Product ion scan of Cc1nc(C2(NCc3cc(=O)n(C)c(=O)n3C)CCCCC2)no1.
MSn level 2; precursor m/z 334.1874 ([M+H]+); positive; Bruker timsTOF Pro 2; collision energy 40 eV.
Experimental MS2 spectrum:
- 30-100%: 81.0703 [C6H9+] 123.0927 [C7H11N2+] 125.0719 [C6H9N2O+] 170.0934 [C7H12N3O2+]
- 5-30%: 79.0546 [C6H7+] 95.0614 [C5H7N2+] 96.0451 96.0815 [C6H10N+] 97.0889 [C6H11N+] 106.0659 113.0717 [C5H9N2O+] 127.0874 [C6H11N2O+] 141.0669 [C6H9N2O2+] 153.0669 [C7H9N2O2+] 165.1035 [C9H13N2O+] 167.0822 169.0863 193.1335 233.1290 [C13H17N2O2+] 250.1555 [C13H20N3O2+]
